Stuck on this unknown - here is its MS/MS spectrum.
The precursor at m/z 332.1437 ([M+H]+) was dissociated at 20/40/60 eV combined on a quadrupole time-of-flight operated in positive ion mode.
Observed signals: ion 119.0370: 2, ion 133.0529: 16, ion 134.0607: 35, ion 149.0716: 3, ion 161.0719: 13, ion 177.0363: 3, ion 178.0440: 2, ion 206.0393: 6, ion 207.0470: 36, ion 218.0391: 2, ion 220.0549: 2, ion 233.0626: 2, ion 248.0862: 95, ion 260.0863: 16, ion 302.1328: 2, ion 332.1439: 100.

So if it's [M+H]+, the molecule itself is 332.1437 - 1.0073 = 331.1364 Da.
Accurate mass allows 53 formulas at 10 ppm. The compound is C17H21N3O2S (+2.9 ppm, 9 rings plus double bonds).
Proposed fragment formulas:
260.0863 C13H14N3OS+, loss of C4H8O
248.0862 C12H14N3OS+, loss of C5H8O
206.0393 C9H8N3OS+, loss of C8H14O
Compound: C=CCn1c(SC2CCOCC2)nnc1-c1cccc(OC)c1; Formula: C17H21N3O2S
